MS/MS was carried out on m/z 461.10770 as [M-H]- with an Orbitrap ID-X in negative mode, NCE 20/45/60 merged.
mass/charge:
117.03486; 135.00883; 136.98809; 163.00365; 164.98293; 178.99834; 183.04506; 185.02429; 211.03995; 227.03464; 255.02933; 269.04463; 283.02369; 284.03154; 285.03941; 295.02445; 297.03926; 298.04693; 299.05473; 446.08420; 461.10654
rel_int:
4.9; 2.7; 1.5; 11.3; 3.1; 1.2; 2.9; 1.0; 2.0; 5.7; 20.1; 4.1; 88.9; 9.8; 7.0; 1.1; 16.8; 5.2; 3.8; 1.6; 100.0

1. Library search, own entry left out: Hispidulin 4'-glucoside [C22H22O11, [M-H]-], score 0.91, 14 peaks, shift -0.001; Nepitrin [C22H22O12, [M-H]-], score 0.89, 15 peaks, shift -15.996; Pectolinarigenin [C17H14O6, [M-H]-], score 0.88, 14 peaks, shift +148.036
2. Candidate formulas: C11H24ClFN10O3S2 (+0.6 ppm), C23H21ClF2N2O4 (-1.8 ppm), C22H22O11 (-2.7 ppm); 185 CHNOPSFCl formulas within 5 ppm
3. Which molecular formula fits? C22H22O11
4. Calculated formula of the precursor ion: C22H21O11-
5. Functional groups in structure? phenol, alcohol, methoxy, glycoside, benzene ring
6. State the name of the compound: Homoplantaginin
7. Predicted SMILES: Oc1ccc(-c2cc(=O)c3c(O)c(OC)c(OC4OC(CO)C(O)C(O)C4O)cc3o2)cc1
8. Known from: Salvia rosmarinus, Scutellaria albida, Salvia officinalis, Eriocaulon buergerianum, among others
